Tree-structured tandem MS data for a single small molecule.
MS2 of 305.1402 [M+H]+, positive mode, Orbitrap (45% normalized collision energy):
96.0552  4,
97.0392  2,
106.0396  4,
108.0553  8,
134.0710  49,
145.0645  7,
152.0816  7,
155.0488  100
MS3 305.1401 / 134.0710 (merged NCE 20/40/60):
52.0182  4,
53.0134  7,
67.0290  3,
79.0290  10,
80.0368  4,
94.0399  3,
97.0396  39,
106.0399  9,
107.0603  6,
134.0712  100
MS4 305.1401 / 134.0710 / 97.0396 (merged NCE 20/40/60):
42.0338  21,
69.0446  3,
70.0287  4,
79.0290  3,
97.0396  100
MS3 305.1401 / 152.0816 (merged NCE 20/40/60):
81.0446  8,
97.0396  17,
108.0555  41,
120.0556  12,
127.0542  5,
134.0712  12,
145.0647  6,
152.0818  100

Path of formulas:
C18H17N4O+, minus C11H9NO gives C7H8N3+
Composition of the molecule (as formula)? C18H16N4O. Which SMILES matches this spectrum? O=C(c1cccc2ccccc12)N1CC(Nc2ncccn2)C1.
